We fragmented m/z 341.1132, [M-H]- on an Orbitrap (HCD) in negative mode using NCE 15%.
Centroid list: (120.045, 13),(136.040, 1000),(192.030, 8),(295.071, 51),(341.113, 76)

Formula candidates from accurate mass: C16H20F2N2O2S (-2.6 ppm), C18H18N2O5 (-3.2 ppm), C22H18N2S (+4.1 ppm), C18H24ClFOS (-4.6 ppm); 37 CHNOPSFCl formulas within 5 ppm. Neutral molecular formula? C18H18N2O5. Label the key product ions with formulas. 295.071 C16H11N2O4-; 136.040 C7H6NO2-. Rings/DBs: 11. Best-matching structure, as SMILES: CCOC(=O)C(Cc1ccc([N+](=O)[O-])cc1)NC(=O)c1ccccc1.
